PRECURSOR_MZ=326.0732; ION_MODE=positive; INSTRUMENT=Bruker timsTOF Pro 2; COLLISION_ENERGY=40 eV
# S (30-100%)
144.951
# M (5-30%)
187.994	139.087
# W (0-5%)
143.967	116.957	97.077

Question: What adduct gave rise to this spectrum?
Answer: [M+H]+
Question: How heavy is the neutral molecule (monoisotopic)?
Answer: 325.0652
Question: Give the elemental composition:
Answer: C14H16ClN3O2S
Question: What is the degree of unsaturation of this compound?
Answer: 8
Question: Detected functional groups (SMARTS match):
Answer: amide, morpholine, thiophene, pyrazole, aryl chloride
Question: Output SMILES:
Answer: N1(C(=O)c2sccc2Cl)CCOCC1c1c(C)n[nH]c1C
